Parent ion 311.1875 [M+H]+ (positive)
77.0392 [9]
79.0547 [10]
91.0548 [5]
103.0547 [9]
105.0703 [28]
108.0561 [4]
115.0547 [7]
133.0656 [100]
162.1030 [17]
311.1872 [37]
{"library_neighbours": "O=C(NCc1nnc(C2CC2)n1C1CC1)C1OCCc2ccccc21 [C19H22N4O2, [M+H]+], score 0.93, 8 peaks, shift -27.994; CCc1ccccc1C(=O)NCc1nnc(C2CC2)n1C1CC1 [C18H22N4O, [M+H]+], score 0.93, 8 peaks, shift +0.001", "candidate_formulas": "C18H22N4O (+2.8 ppm), C12H24F2N4O3 (-4.6 ppm), C15H26N4OS (-8.1 ppm); 23 CHNOPSFCl formulas within 10 ppm", "formula": "C18H22N4O", "precursor_ion": "C18H23N4O+", "smiles": "CCc1ccccc1C(=O)NC1CCCN(c2ncccn2)C1", "instrument": "Bruker timsTOF Pro 2", "collision_energy": "stepped 20/40/60 eV", "ccs": "173.4"}
